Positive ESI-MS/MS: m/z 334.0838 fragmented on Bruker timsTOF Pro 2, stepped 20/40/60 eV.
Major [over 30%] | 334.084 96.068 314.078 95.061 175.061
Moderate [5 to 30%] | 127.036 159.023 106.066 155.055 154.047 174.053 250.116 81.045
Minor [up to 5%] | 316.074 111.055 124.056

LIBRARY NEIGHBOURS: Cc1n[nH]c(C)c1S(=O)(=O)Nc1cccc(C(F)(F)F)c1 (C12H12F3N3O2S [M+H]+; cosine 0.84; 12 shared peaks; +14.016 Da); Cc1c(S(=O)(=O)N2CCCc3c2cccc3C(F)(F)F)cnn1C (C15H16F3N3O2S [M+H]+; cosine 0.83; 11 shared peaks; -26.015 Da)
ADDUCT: [M+H]+
FORMULA: C13H14F3N3O2S
GROUPS: aniline nitrogen, sulfonamide, benzene ring, pyrazole, trifluoromethyl
SMILES: Cc1ccc(C(F)(F)F)cc1NS(=O)(=O)c1c(C)n[nH]c1C
